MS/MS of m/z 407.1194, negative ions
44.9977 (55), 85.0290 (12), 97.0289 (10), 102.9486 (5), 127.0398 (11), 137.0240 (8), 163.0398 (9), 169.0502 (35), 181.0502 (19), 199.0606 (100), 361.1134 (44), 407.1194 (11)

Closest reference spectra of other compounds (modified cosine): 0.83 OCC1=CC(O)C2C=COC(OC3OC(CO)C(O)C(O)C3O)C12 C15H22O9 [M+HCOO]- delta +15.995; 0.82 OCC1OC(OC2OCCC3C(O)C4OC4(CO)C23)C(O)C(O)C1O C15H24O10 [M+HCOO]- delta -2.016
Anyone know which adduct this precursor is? [M+HCOO]-
Formula: C15H22O10
What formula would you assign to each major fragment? 361.1134 C15H21O10-; 199.0606 C9H11O5-; 44.9977 CHO2-
State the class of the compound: Organooxygen compounds / Carbohydrates and carbohydrate conjugates
Functional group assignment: alcohol; glycoside; epoxide
Canonical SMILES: OCC1OC(OC2OC=CC3C(O)C4OC4(CO)C23)C(O)C(O)C1O
What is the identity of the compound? Catalpol
Which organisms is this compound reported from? Rehmannia glutinosa, Argylia radiata and others
Which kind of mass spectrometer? Orbitrap ID-X
Energy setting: stepped or merged NCE 15/20/60
